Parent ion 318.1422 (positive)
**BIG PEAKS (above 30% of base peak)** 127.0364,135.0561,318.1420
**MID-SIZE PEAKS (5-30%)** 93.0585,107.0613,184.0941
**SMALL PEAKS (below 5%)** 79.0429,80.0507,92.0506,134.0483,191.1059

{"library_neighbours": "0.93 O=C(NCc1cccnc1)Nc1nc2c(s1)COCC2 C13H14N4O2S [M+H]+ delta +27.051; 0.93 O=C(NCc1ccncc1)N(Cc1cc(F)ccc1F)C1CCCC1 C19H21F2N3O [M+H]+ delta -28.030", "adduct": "[M+H]+", "neutral_mass": "317.1340", "candidate_formulas": "C10H24ClN3O6 (-1.4 ppm), C16H22ClF2NO (-2.8 ppm), C11H25ClFN3O2S (+2.9 ppm), C17H17F2N3O (+3.0 ppm); 38 CHNOPSFCl formulas within 10 ppm", "formula": "C17H17F2N3O", "precursor_ion": "C17H18F2N3O+", "smiles": "c1(CN(C(=O)NCc2ccncc2)C2CC2)ccc(F)cc1F", "name": "3-cyclopropyl-3-[(2,4-difluorophenyl)methyl]-1-[(pyridin-4-yl)methyl]urea", "instrument": "Bruker timsTOF Pro 2", "collision_energy": "20/40/60 eV combined", "ccs": "175.4"}
